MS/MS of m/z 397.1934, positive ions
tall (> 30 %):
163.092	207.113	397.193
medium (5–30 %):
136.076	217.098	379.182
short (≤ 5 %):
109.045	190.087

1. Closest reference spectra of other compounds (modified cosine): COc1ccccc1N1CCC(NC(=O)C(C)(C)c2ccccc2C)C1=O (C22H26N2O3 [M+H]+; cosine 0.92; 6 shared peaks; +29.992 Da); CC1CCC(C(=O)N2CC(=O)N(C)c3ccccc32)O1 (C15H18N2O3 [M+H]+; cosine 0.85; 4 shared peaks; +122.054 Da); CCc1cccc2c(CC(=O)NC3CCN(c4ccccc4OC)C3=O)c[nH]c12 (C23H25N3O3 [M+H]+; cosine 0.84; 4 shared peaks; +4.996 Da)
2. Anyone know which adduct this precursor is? [M+H]+
3. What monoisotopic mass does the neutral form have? 396.1849
4. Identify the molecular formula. C23H25FN2O3
5. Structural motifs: amide, lactam, methoxy, benzene ring, aryl fluoride
6. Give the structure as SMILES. COc1ccccc1N1CCC(NC(=O)C2(c3ccc(F)cc3)CCCC2)C1=O
7. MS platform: Bruker timsTOF Pro 2
8. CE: 20 eV
9. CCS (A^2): 197.4
